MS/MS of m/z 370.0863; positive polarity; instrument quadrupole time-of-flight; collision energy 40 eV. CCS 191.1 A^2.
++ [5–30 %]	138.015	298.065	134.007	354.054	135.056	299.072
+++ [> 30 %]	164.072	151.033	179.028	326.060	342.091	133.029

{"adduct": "[M+H]+", "neutral_mass": "369.0783", "formula": "C18H15N3O4S", "precursor_ion": "C18H16N3O4S+", "smiles": "COc1ccc(-c2nc3sc(=Cc4ccc(C)o4)c(=O)n3n2)cc1OC", "name": "2-(3,4-dimethoxyphenyl)-5-[(5-methylfuran-2-yl)methylidene]-5H,6H-[1,2,4]triazolo[3,2-b][1,3]thiazol-6-one"}
